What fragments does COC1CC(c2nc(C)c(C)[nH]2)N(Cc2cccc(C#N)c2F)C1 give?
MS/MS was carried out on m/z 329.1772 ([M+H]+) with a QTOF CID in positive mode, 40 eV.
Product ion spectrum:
strong: 97.076 [C5H9N2+]	134.041 [C8H5FN+]	201.083 [C12H10FN2+]	233.109 [C13H14FN2O+]
medium: 135.092	147.092
weak: 107.030 [C7H4F+]	109.077	123.092	151.088 [C8H11N2O+]
Ion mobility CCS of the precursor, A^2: 172.4
